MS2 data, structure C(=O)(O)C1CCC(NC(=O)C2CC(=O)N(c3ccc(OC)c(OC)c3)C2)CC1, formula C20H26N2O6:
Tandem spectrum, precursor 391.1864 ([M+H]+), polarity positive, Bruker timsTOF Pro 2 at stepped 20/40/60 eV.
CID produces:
122.0454:9 138.0686:4[C8H10O2+] 150.0562:8[C8H8NO2+] 151.0639:10[C8H9NO2+] 166.0877:100[C9H12NO2+] 226.1084:5[C11H16NO4+] 345.1820:6[C19H25N2O4+] 373.1773:7[C20H25N2O5+] 391.1868:41[C20H27N2O6+]
